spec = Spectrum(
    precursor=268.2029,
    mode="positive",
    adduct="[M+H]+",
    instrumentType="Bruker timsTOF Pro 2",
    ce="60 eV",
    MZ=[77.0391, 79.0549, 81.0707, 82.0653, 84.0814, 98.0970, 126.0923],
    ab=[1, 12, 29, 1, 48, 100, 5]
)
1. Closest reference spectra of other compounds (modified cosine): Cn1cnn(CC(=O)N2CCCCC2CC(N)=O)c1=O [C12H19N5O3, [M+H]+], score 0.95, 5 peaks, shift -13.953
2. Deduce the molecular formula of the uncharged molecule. C14H25N3O2
3. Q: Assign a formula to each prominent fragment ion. 126.0923 C7H12NO+, 98.0970 C6H12N+, 84.0814 C5H10N+, 81.0707 C6H9+, 79.0549 C6H7+
4. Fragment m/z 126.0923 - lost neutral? C7H14N2O
5. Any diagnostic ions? 84.0814 = tetrahydropyridinium (piperidine type)
6. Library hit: N-[1-(1-aminocyclohexanecarbonyl)piperidin-3-yl]acetamide
7. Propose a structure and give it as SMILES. CC(=O)NC1CCCN(C(=O)C2(N)CCCCC2)C1
